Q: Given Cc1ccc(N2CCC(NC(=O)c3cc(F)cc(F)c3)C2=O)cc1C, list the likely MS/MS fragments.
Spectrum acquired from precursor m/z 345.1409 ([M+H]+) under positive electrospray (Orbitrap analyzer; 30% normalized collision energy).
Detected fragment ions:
+++ (30-100%) | 188.1068 [C12H14NO+]
++ (5-30%) | 134.0962 [C9H12N+] 141.0145 [C7H3F2O+] 146.0598 [C9H8NO+] 345.1402 [C19H19F2N2O2+]
+ (0-5%) | 138.9944 160.0756 [C10H10NO+] 160.1118 [C11H14N+]
